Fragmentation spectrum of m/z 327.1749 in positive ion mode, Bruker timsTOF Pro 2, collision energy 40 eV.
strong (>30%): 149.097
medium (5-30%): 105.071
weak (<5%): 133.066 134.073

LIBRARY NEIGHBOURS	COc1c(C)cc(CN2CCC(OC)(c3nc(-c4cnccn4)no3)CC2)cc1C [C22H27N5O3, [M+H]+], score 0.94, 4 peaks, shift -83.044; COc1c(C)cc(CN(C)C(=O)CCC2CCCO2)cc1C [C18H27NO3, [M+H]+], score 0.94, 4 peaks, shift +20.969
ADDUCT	[M+H]+
CANDIDATE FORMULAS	C16H26N2O3S (+3.7 ppm), C16H26F4S (-4.6 ppm), C10H27N6O2PS (+6.9 ppm), C9H20F6N6 (+6.9 ppm); 37 CHNOPSFCl formulas within 10 ppm
FORMULA	C16H26N2O3S
FRAGMENTS	149.097 C10H13O+; 134.073 C9H10O+; 105.071 C8H9+
GROUPS	methoxy, tertiary amine, sulfonamide, benzene ring, pyrrolidine
NAME	N-ethyl-1-[(4-methoxy-3,5-dimethylphenyl)methyl]pyrrolidine-3-sulfonamide
SMILES	CCNS(=O)(=O)C1CCN(Cc2cc(C)c(OC)c(C)c2)C1
